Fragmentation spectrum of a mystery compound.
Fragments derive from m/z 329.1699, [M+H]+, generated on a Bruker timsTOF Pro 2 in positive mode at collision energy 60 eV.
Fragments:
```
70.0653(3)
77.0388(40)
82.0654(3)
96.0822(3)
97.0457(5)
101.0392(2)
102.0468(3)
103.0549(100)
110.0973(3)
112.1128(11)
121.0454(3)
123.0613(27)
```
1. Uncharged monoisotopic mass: 328.1621
2. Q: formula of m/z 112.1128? C7H14N+
3. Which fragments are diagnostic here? 77.0388 = phenyl
4. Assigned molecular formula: C16H25FN2O2S
5. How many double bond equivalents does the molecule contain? 5
6. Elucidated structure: CCC1CN(S(C)(=O)=O)CCC1NC(C)c1cccc(F)c1
